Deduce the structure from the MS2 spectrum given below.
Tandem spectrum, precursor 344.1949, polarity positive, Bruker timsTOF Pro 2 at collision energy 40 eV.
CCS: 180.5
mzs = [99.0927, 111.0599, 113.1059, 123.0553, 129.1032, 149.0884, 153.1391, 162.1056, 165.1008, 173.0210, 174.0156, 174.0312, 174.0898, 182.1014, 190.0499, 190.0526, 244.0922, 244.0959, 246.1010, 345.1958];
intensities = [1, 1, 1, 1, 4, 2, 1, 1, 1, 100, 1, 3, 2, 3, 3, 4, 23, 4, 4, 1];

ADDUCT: [M+H]+
NEUTRAL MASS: 343.1871
PRECURSOR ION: C17H25F3N3O+
FRAGMENTS: 244.0959 C12H13F3NO+; 173.0210 C8H4F3O+; 129.1032 C6H13N2O+
FORMULA: C17H24F3N3O
SMILES: N1(C)CCN(CC(C)CNC(=O)c2cccc(C(F)(F)F)c2)CC1
NAME: N-[2-methyl-3-(4-methylpiperazin-1-yl)propyl]-3-(trifluoromethyl)benzamide
